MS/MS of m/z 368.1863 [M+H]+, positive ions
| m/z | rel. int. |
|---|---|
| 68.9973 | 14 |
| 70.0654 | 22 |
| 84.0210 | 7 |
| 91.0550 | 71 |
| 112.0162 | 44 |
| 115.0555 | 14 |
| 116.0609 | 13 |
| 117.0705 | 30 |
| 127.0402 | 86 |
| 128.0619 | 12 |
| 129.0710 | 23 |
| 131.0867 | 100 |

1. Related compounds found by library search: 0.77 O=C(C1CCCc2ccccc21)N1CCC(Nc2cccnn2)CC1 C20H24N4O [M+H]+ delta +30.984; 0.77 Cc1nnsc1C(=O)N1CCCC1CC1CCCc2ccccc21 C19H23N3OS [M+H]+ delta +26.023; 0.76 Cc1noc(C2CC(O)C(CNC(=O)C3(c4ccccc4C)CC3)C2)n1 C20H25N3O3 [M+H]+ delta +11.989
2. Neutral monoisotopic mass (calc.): 367.1784
3. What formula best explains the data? C22H25NO4
4. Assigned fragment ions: 131.0867 C10H11+, 129.0710 C10H9+, 127.0402 C6H7O3+, 117.0705 C9H9+, 91.0550 C7H7+
5. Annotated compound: 5-methoxy-2-{2-[(1,2,3,4-tetrahydronaphthalen-1-yl)methyl]pyrrolidine-1-carbonyl}-4H-pyran-4-one
6. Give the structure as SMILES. COc1coc(C(=O)N2CCCC2CC2CCCc3ccccc32)cc1=O
7. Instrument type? Bruker timsTOF Pro 2
8. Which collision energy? 60 eV
9. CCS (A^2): 183.6
